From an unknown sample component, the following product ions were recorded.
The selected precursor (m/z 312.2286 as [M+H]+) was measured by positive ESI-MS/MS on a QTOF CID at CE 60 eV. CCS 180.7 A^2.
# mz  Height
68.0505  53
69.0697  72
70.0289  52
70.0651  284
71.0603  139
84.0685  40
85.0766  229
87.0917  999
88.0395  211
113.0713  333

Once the [M+H]+ adduct is accounted for, M = 312.2286 - 1.0073 = 311.2213 Da.
11 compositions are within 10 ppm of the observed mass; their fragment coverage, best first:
C16H29N3O3 +1.4 ppm, 100%
C14H26FN7 -6.6 ppm, 91%
C9H29N9OS -0.8 ppm, 82%
C10H30N7O2P +4.7 ppm, 82%
No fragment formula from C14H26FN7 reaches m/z 88.0395, yet C16H29N3O3 explains it as C3H6NO2+.
The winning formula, C16H29N3O3, shows a +1.4 ppm deviation and RDBE 4.
Candidate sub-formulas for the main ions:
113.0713 C5H9N2O+, loss of C11H21NO2
88.0395 C3H6NO2+, loss of C13H24N2O
87.0917 C4H11N2+, loss of C12H19NO3
85.0766 C4H9N2+, loss of C12H21NO3
70.0651 C4H8N+, loss of C12H22N2O3
Substructures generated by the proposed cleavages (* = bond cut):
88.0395 *N(*)C(=O)OCC
87.0917 *N1CCN(*)CC1
85.0766 *N1CCN(*)CC1
Identified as CCOC(=O)N1CCN(C(=O)NC2CCC(C)CC2C)CC1 (molecular formula C16H29N3O3).
